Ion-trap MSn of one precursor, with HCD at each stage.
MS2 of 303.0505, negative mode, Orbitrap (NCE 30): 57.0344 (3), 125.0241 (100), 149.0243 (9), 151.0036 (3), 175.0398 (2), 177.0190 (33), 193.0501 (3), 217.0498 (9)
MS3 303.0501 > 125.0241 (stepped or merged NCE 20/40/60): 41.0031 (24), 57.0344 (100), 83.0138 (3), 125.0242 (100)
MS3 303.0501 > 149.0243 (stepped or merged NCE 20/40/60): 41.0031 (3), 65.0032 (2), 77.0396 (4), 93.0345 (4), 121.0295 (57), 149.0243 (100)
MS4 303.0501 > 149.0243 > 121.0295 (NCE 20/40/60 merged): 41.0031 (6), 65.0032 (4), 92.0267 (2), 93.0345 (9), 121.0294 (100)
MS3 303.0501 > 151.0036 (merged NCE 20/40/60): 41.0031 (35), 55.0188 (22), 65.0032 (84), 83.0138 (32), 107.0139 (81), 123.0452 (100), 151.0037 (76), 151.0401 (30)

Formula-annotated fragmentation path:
C15H11O7- -(C9H6O4)-> C6H5O3-
C15H11O7- -(C7H6O4)-> C8H5O3- -(CO)-> C7H5O2-
C15H11O7- -(C8H8O3)-> C7H3O4-
- Which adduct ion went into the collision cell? [M-H]-
- what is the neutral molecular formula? C15H12O7
- Biosynthesis-based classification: Shikimates and Phenylpropanoids / Flavonoids / Dihydroflavonols
- Structure, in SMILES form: O=C1c2c(O)cc(O)cc2OC(c2c(O)cccc2O)C1O
